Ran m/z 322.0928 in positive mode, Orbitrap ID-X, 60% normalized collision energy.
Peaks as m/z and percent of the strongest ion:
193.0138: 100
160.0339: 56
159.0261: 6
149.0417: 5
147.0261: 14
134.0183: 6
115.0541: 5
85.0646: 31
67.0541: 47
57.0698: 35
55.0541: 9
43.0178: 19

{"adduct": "[M+H]+", "fragments": "193.0138 C10H9S2+, 85.0646 C5H9O+, 67.0541 C5H7+, 57.0698 C4H9+, 43.0178 C2H3O+", "formula": "C16H19NO2S2", "rdbe": "8", "groups": "amide, thiophene", "smiles": "O=C(NCCc1ccc(-c2ccsc2)s1)C1CCOCC1"}
